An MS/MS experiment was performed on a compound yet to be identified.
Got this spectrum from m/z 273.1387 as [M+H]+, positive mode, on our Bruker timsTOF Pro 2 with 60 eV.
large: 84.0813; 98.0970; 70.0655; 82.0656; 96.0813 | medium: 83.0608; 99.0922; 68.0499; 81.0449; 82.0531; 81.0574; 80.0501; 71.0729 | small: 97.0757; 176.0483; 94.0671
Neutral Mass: 272.1307
Precursor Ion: C11H21N4O2S+
Fragments: 98.0970 C6H12N+, 96.0813 C6H10N+, 84.0813 C5H10N+, 82.0656 C5H8N+, 70.0655 C4H8N+
Diagnostic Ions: 84.0813 = tetrahydropyridinium (piperidine type)
Formula: C11H20N4O2S
Rdbe: 4
Groups: tertiary amine; sulfonamide; piperidine; imidazole
Smiles: CN1CCCC(N(C)S(=O)(=O)c2cn(C)cn2)C1
